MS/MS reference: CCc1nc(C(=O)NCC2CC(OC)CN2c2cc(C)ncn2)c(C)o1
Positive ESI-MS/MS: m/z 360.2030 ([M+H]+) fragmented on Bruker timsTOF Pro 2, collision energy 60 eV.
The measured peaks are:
mz 93.045 intensity 25 <C5H5N2+>
mz 96.045 intensity 29 <C5H6NO+>
mz 107.061 intensity 13 <C6H7N2+>
mz 109.064 intensity 10
mz 110.062 intensity 17 <C6H8NO+>
mz 122.072 intensity 13 <C6H8N3+>
mz 134.072 intensity 100 <C7H8N3+>
mz 138.056 intensity 70 <C7H8NO2+>
mz 146.073 intensity 10 <C8H8N3+>
mz 159.080 intensity 11
mz 174.103 intensity 49 <C10H12N3+>
mz 206.130 intensity 9 <C11H16N3O+>
CCS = 189.2
